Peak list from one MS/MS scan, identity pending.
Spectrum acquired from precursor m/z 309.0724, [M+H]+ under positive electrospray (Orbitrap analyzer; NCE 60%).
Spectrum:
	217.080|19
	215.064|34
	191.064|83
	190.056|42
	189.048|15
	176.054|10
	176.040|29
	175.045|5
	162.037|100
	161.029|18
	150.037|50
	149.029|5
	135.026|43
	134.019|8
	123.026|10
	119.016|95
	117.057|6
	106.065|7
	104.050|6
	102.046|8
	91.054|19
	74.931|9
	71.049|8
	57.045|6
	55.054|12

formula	C14H16N2O2S2
name	3-[methyl(4-phenyl(1,3-thiazol-2-yl))amino]thiolane-1,1-dione
smiles	CN(c1nc(-c2ccccc2)cs1)C1CCS(=O)(=O)C1
